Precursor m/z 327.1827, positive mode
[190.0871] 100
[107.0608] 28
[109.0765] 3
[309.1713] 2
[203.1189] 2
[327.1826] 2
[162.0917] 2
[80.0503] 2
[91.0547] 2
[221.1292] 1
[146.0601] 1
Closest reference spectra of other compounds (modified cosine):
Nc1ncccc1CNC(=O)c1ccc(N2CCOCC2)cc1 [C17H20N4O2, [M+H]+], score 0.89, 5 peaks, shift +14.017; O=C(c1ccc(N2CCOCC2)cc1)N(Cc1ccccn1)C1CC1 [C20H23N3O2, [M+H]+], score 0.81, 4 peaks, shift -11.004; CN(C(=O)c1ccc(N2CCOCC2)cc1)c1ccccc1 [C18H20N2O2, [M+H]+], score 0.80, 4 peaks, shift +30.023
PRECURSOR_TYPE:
[M+H]+
Anyone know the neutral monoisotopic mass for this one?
326.1743
What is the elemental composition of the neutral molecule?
C18H22N4O2
Determine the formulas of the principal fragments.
190.0871 C11H12NO2+, 107.0608 C6H7N2+
Neutral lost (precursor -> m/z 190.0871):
C7H11N3
Which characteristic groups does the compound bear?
amide; aniline nitrogen; benzene ring; pyridine; morpholine
Suggested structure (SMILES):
CN(Cc1ccc(N)nc1)C(=O)c1ccc(N2CCOCC2)cc1
Which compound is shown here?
N-[(6-aminopyridin-3-yl)methyl]-N-methyl-4-(morpholin-4-yl)benzamide
Which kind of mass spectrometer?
Bruker timsTOF Pro 2
Collision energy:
40 eV
Collision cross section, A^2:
192.8
